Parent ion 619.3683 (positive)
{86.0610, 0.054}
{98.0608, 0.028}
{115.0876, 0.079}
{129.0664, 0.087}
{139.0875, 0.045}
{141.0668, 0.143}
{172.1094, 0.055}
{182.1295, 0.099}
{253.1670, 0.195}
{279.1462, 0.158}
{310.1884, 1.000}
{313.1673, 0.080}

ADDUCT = [2M+H]+
FORMULA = C14H23N5O3
GROUPS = amide, urea, morpholine, pyrazole
SMILES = CNC(=O)NCCC(=O)N1CCOCC1c1c(C)n[nH]c1C
INSTRUMENT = Bruker timsTOF Pro 2
COLLISION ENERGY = 20/40/60 eV combined
CCS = 237.0
